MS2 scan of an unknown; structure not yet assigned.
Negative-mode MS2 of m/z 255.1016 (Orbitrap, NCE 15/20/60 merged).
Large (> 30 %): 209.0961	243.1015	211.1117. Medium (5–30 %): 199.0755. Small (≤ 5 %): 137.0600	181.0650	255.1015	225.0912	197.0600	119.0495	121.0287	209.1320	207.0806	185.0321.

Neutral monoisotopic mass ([M-H]-): 255.1016 + 1.0073 = 256.1089 Da
We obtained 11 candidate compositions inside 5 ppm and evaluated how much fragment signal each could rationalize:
C6H14F2N6O3 -2.6 ppm, 97%
C14H18F2S -3.3 ppm, 20%
C16H16O3 -4.2 ppm, 99%
C7H18FN4O3P -4.6 ppm, 98%
C16H16O3 was retained as the molecular formula: -4.2 ppm, RDBE 9, best fragment agreement.
Explaining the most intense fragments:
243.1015 C15H15O3-, loss of C
211.1117 C15H15O-, loss of carbon dioxide (CO2)
209.0961 C15H13O-, loss of formic acid (or H2O + CO) (CH2O2)
181.0650 C13H9O-, loss of C3H6O2
137.0600 C8H9O2-, loss of C8H6O
Proposed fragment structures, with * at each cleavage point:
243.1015 *C(C(=O)O)c1cccc(C(O)c2ccccc2)c1
211.1117 *C(C)c1cccc(C(O)c2ccccc2)c1
209.0961 *C(C)c1cccc(C(O)c2ccccc2)c1
181.0650 *c1cccc(C(O)c2ccccc2)c1
In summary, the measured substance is CC(C(=O)O)c1cccc(C(O)c2ccccc2)c1, of composition C16H16O3.
Any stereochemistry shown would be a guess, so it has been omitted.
